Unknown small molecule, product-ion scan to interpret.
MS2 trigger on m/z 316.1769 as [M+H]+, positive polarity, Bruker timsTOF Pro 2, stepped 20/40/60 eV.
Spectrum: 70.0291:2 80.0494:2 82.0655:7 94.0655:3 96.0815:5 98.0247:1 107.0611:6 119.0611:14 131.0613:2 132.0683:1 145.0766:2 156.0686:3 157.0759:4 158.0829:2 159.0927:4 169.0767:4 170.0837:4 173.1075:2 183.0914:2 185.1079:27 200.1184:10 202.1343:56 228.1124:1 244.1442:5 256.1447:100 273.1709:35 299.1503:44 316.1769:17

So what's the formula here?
C16H21N5O2
Best-matching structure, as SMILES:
NC(=O)NCCC(=O)N1CCC(c2nc3ccccc3[nH]2)CC1
